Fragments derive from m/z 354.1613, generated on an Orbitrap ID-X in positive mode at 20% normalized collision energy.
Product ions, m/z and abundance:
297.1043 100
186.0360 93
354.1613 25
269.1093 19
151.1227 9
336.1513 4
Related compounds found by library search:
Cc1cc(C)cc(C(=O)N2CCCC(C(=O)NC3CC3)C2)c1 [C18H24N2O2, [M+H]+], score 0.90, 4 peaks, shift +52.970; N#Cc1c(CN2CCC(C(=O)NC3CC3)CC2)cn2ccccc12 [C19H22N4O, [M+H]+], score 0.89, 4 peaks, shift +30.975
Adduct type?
[M+H]+
Which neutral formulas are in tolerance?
C12H22ClF2N7O (-0.6 ppm), C15H23F4N3S (-2.4 ppm), C17H21F2N3O3 (-3.0 ppm), C13H17F2N9O (+4.6 ppm); 30 CHNOPSFCl formulas within 5 ppm
Formula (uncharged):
C17H21F2N3O3
List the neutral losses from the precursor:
H2O (water) to 336.1513
Any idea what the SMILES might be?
O=C(NC1CC1)C1CCCN(C(=O)c2cccnc2OCC(F)F)C1
